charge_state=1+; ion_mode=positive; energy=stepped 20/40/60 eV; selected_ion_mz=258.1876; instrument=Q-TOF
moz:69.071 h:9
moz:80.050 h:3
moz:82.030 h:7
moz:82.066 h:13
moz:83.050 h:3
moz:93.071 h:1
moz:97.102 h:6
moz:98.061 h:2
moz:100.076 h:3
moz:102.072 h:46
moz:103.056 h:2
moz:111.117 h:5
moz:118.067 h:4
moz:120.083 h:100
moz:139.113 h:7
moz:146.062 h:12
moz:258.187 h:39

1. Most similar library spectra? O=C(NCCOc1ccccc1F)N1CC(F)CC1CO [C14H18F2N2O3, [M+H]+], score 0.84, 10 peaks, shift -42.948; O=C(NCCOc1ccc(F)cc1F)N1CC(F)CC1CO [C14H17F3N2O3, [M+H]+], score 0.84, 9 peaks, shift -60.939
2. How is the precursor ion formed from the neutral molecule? [M+H-H2O]+
3. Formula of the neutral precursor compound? C14H26FNO3
4. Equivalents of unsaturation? 2
5. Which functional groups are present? amide, alcohol, pyrrolidine
6. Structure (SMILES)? CCCC(O)(CCC)CC(=O)N1CC(F)CC1CO
